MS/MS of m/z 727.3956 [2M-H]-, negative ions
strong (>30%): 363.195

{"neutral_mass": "364.2012", "formula": "C20H24N6O", "fragments": "363.195 C20H23N6O-", "instrument": "Bruker timsTOF Pro 2", "collision_energy": "40 eV", "ccs": "284.8"}
